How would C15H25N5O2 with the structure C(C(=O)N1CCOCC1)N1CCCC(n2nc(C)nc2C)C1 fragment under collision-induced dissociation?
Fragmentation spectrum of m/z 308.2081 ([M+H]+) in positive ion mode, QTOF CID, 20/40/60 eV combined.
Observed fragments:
[
• (68.050,2%) "C4H6N+"
• (81.058,2%) "C5H7N+"
• (94.065,2%) "C6H8N+"
• (96.081,89%) "C6H10N+"
• (100.076,13%) "C5H10NO+"
• (112.076,3%) "C6H10NO+"
• (124.076,2%) "C7H10NO+"
• (181.134,11%) "C10H17N2O+"
• (211.145,100%) "C11H19N2O2+"
• (308.209,32%) "C15H26N5O2+"
]
